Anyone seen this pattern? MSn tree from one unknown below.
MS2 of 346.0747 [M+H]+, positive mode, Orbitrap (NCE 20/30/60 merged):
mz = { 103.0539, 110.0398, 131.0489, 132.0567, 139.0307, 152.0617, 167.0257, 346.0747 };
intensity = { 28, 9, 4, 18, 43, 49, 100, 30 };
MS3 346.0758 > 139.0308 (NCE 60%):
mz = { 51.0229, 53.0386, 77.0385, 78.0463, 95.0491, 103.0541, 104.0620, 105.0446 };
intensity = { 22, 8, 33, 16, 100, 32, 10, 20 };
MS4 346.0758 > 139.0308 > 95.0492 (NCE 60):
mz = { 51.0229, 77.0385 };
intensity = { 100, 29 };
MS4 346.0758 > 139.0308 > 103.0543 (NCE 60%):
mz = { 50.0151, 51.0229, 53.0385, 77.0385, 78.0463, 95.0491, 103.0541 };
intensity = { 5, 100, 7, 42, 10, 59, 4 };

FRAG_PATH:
C17H14ClFN3O2+ -(C9H6FN3O2)-> C8H8Cl+ -(ClH)-> C8H7+
FORMULA: C17H13ClFN3O2
SMILES: O=C(Nc1n[nH]c2ccc(F)cc12)C1CCOc2ccc(Cl)cc21
